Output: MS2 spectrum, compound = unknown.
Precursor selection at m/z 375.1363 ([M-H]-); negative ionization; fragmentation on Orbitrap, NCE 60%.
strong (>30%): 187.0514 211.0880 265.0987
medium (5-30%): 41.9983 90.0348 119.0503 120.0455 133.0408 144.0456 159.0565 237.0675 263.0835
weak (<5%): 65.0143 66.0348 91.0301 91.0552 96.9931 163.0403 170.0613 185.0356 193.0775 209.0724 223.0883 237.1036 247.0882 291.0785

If [M-H]- is correct, the neutral compound is 375.1363 + 1.0073 = 376.1436 Da.
Formula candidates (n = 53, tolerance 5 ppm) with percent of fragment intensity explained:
C19H21FN2O5 +0.3 ppm, 100%
C12H21FN8O3S -1.5 ppm, 99%
C15H20N8O2S +1.6 ppm, 98%
C12H24ClF3N6S +3.2 ppm, 86%
C22H20N2O4 +3.4 ppm, 100%
Result: C22H20N2O4 (+3.4 ppm, RDBE 14). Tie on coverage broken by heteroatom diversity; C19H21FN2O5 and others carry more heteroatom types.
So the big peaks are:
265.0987 C16H13N2O2-, loss of C6H6O2
237.0675 C14H9N2O2-, loss of C8H10O2
211.0880 C13H11N2O-, loss of C9H8O3
159.0565 C9H7N2O-, loss of C13H12O3
144.0456 C9H6NO-, loss of C13H13NO3
133.0408 C7H5N2O-, loss of C15H14O3
120.0455 C7H6NO-, loss of C15H13NO3
119.0503 C8H7O-, loss of C14H12N2O3
90.0348 C6H4N-, loss of C16H15NO4
Putative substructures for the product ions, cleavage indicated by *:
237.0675 *C(=O)Nc1cccc(NC(=O)c2ccccc2)c1
211.0880 *Nc1cccc(NC(=O)c2ccccc2)c1
120.0455 *NC(=O)c1ccccc1
The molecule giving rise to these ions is c1cccc(C(=O)Nc2cccc(NC(=O)C3C4CC5OC(=O)C3C5C4)c2)c1 (C22H20N2O4).
